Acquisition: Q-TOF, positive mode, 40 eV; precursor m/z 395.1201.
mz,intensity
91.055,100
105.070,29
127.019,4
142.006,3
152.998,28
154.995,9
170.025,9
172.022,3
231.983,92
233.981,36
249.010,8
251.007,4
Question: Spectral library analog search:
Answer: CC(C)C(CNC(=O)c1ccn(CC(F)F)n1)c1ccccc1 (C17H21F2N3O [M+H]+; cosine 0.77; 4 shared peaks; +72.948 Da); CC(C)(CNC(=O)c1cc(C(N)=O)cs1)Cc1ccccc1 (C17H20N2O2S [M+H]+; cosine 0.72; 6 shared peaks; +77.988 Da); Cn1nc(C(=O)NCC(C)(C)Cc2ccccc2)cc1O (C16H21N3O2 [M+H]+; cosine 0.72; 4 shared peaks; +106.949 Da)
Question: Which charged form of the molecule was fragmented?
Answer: [M+H]+
Question: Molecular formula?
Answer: C19H23ClN2O3S
Question: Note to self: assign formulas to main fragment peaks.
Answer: 231.983 C8H7ClNO3S+; 127.019 C9H3O+; 105.070 C8H9+; 91.055 C7H7+
Question: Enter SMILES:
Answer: CC(C)C(CNC(=O)c1ccc(Cl)c(NS(C)(=O)=O)c1)c1ccccc1
